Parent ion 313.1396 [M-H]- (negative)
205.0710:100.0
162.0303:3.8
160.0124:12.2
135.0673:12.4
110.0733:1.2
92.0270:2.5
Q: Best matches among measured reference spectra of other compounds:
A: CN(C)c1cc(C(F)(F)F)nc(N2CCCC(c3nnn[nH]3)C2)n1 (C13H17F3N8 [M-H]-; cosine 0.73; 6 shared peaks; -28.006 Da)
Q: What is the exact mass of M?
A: 314.1467
Q: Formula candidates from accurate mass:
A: C13H17F3N6 (+0.6 ppm), C10H18N8O4 (+5.7 ppm), C13H22F4N2S (+9.2 ppm); 39 CHNOPSFCl formulas within 10 ppm
Q: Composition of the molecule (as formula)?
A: C13H17F3N6
Q: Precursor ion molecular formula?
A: C13H16F3N6-
Q: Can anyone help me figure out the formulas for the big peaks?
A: 205.0710 C7H8F3N4-, 160.0124 C5HF3N3-, 135.0673 C6H7N4-
Q: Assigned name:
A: N2-[(4,5-dimethyl-1H-imidazol-2-yl)methyl]-N4,N4-dimethyl-6-(trifluoromethyl)pyrimidine-2,4-diamine
Q: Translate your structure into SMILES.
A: Cc1nc(CNc2nc(N(C)C)cc(C(F)(F)F)n2)[nH]c1C
Q: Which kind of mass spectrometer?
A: Bruker timsTOF Pro 2
Q: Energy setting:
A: 40 eV
Q: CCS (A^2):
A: 180.7
